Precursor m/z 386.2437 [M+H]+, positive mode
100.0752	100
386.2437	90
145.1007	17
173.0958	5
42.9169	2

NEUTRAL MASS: 385.2365
FORMULA: C22H31N3O3
DIAGNOSTIC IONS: 100.0752 = methylene-morpholinium
SMILES: Cc1cc(C)cc(C2(C(=O)N3CCN(C(=O)CN4CCOCC4)CC3)CC2)c1
INSTRUMENT: Orbitrap ID-X
COLLISION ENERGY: NCE 20%
